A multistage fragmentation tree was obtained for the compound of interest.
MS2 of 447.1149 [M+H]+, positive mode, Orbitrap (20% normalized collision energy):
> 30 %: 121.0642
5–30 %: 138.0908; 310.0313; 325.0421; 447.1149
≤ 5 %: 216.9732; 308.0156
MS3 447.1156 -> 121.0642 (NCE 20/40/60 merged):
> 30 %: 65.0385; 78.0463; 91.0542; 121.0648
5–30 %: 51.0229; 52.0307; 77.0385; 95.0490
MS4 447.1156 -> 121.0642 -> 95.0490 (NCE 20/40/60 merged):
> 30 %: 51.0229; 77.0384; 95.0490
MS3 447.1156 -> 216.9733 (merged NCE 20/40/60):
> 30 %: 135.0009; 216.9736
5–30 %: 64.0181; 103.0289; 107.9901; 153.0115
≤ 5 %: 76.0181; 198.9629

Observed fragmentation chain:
C20H23N4O4S2+ -(C12H14N4O3S2)-> C8H9O+ -(C2H2)-> C6H7O+
Formula: C20H22N4O4S2
Smiles: COc1cccc(CNC(=O)C2CCCN(S(=O)(=O)c3cccc4nsnc34)C2)c1
